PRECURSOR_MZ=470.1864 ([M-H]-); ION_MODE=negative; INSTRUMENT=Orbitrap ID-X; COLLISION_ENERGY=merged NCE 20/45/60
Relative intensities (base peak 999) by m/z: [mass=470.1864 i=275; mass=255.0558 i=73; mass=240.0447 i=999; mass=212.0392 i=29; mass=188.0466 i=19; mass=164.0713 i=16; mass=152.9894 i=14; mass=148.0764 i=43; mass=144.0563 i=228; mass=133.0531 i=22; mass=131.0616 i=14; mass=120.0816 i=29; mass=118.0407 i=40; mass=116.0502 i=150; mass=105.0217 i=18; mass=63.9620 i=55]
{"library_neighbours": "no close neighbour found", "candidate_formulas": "C23H29N5O4S (-0.7 ppm), C25H30ClF4NO (-3.2 ppm), C17H34ClN5O6S (+3.9 ppm); 108 CHNOPSFCl formulas within 5 ppm", "formula": "C23H29N5O4S", "smiles": "C(=O)(Nc1ccccc1CC)C1CCCCN1S(=O)(=O)c1ccc2c(c1)nnn2CCOC", "name": "N-(2-ethylphenyl)-1-{[1-(2-methoxyethyl)-1H-1,2,3-benzotriazol-5-yl]sulfonyl}piperidine-2-carboxamide"}
